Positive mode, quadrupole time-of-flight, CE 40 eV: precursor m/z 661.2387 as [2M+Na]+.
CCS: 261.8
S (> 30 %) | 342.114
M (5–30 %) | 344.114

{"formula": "C17H21NO3S", "rdbe": "8"}
